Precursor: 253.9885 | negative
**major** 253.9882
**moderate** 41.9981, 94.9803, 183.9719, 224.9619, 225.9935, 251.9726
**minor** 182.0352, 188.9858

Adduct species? [M-H]-
If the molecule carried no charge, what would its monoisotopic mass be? 254.9966
Deduce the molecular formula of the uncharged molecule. C10H7Cl2N3O
Report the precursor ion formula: C10H6Cl2N3O-
Annotate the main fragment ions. 225.9935 C9H6Cl2N3-; 224.9619 C9H3Cl2N2O-; 188.9858 C9H2ClN2O-; 183.9719 C8H4Cl2N-; 182.0352 C10H4N3O-; 41.9981 CNO-
Neutral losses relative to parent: CO (carbon monoxide) to 225.9935
Unsaturation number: 8
Identify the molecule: anagrelide
Report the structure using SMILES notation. O=C1CN2Cc3c(ccc(Cl)c3Cl)NC2=N1
Instrument: Orbitrap ID-X
Collision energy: merged NCE 20/45/60
